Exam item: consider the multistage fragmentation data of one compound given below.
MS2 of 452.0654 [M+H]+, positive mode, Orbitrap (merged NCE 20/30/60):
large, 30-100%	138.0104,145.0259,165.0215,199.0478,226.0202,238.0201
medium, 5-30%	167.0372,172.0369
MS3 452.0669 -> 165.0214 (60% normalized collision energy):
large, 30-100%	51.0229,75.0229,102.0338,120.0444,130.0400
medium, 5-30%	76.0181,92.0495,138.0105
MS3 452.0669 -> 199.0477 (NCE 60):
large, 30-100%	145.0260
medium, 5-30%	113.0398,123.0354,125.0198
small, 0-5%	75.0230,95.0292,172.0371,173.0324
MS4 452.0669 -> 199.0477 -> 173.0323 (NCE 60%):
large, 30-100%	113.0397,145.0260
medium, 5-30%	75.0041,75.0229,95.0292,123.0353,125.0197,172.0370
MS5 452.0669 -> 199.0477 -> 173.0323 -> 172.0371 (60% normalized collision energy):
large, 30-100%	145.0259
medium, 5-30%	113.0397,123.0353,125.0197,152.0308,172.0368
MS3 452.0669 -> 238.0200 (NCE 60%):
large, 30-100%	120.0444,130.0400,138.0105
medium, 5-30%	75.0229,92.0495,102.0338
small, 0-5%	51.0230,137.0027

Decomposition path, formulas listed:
C18H14ClF3N7S+ -(C8H5F3N4)-> C10H9ClN3S+
1. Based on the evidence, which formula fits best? C18H13ClF3N7S
2. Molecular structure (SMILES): Cn1c(SCc2nnnn2-c2ccc(C(F)(F)F)cc2)nnc1-c1ccccc1Cl
